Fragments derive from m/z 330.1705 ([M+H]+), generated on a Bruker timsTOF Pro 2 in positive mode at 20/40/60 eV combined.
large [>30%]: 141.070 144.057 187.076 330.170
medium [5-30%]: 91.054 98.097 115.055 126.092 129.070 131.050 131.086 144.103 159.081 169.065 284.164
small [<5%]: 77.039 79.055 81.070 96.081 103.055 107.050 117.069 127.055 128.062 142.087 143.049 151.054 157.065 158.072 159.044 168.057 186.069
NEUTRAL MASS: 329.1627
PRECURSOR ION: C19H24NO4+
FRAGMENTS: 187.076 C12H11O2+, 169.065 C12H9O+, 159.081 C11H11O+, 144.103 C7H14NO2+, 144.057 C10H8O+, 141.070 C11H9+, 115.055 C9H7+, 98.097 C6H12N+
FORMULA: C19H23NO4
RDBE: 9
SMILES: CC1CN(C(=O)C2CC23CCOc2ccccc23)CC1(C)C(=O)O
